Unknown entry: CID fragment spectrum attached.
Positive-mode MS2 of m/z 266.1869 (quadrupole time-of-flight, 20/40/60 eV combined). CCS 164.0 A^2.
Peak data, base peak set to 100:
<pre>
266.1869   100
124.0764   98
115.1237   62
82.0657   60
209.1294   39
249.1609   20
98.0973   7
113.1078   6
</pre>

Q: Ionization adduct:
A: [M+H]+
Q: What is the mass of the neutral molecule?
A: 265.1790
Q: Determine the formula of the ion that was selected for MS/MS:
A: C14H24N3O2+
Q: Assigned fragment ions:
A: 249.1609 C14H21N2O2+, 209.1294 C11H17N2O2+, 124.0764 C7H10NO+, 115.1237 C6H15N2+, 113.1078 C6H13N2+, 98.0973 C6H12N+, 82.0657 C5H8N+
Q: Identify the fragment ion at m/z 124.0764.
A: C7H10NO+
Q: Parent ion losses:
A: H3N (ammonia) to 249.1609
Q: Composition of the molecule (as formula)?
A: C14H23N3O2
Q: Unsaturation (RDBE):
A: 5
Q: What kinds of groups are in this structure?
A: amide, secondary amine, piperazine
Q: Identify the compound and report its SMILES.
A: Cc1noc(C)c1C(C)C(=O)N1CC(C)NC(C)C1
